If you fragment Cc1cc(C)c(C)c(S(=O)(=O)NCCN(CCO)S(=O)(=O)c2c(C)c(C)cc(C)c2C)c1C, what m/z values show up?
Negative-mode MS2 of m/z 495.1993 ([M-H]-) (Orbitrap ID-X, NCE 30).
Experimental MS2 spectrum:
strong (over 30%): 256.1003 [C12H18NO3S-]. medium (5 to 30%): 197.0631 212.0740.
